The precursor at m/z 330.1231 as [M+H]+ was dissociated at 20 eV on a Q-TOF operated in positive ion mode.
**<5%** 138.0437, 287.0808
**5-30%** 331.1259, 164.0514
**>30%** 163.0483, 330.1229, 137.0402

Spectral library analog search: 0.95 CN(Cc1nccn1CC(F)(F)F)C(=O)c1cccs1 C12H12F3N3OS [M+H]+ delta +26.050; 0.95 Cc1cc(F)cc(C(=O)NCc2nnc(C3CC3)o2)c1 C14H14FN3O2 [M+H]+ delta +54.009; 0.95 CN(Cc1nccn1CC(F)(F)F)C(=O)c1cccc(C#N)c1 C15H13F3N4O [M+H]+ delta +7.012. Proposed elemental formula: C15H15F4N3O. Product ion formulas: 163.0483 C6H6F3N2+, 137.0402 C8H6FO+. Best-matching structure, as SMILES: Cc1ccc(C(=O)N(C)Cc2nccn2CC(F)(F)F)cc1F.
